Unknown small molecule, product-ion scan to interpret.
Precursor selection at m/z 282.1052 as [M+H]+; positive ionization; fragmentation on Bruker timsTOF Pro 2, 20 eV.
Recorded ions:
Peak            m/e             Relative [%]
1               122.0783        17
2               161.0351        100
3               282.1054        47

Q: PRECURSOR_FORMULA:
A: C13H14F2N3O2+
Q: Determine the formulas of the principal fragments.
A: 161.0351 C8H5N2O2+; 122.0783 C5H10F2N+
Q: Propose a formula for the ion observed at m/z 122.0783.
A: C5H10F2N+
Q: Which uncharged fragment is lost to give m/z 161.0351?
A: C5H9F2N
Q: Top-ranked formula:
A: C13H13F2N3O2
Q: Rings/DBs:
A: 8
Q: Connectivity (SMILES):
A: O=C(c1cc(-c2ccoc2)n[nH]1)N1CC(CC(F)F)C1
